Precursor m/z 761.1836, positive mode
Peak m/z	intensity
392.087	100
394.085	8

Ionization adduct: [2M+Na]+
Neutral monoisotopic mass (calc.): 369.0970
Write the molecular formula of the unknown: C13H18F3N3O4S
Which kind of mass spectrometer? Bruker timsTOF Pro 2
Which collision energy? stepped 20/40/60 eV
Collision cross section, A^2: 250.9
